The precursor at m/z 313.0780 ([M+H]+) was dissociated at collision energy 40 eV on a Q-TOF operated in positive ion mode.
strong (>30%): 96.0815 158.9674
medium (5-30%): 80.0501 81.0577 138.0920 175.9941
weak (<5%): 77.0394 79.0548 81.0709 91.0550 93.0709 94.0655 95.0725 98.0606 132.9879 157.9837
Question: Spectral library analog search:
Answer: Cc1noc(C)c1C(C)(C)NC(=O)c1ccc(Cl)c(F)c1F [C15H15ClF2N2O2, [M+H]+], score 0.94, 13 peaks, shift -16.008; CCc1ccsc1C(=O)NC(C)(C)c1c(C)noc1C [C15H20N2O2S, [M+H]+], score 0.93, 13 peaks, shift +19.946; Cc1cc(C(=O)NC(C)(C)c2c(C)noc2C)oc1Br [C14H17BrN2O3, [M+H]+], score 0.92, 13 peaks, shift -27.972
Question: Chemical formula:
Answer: C14H17ClN2O2S
Question: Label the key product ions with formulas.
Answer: 175.9941 C6H7ClNOS+, 158.9674 C6H4ClOS+, 138.0920 C8H12NO+, 98.0606 C5H8NO+, 96.0815 C6H10N+, 95.0725 C6H9N+, 94.0655 C6H8N+, 80.0501 C5H6N+
Question: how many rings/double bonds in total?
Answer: 7
Question: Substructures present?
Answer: amide; thiophene; aryl chloride
Question: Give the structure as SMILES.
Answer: Clc1c(C)csc1C(=O)NC(C)(C)c1c(C)noc1C
Question: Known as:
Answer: 3-chloro-N-[2-(3,5-dimethyl-1,2-oxazol-4-yl)propan-2-yl]-4-methylthiophene-2-carboxamide
